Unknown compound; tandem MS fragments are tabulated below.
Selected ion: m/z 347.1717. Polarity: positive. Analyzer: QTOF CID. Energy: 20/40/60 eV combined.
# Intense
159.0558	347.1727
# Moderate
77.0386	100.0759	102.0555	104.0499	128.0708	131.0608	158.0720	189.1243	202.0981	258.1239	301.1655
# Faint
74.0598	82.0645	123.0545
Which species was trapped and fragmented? [M+H]+
Assign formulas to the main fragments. 202.0981 C11H12N3O+; 189.1243 C8H17N2O3+; 159.0558 C9H7N2O+; 128.0708 C6H10NO2+; 104.0499 C7H6N+
Proposed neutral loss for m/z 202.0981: C6H11NO3
What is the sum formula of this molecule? C17H22N4O4
Groups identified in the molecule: carboxylic acid, amide, tertiary amine, benzene ring, morpholine, pyrazole
Translate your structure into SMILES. Cc1ccc2[nH]nc(C(=O)N3CCOC(CN(C)CC(=O)O)C3)c2c1
